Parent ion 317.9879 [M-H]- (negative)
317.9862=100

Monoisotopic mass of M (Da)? 318.9949
Formula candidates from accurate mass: C8H5F4NO8 (+0.1 ppm), C11H11Cl2N3O2S (+0.9 ppm), C9H7ClFN5O3S (+3.0 ppm), C15H7F2NOS2 (+4.6 ppm), C16H8Cl2FNO (-4.8 ppm); 35 CHNOPSFCl formulas within 5 ppm
Formula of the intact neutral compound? C11H11Cl2N3O2S
Looking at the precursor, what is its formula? C11H10Cl2N3O2S-
Which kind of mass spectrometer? Orbitrap ID-X
Collision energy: 20% (normalized)
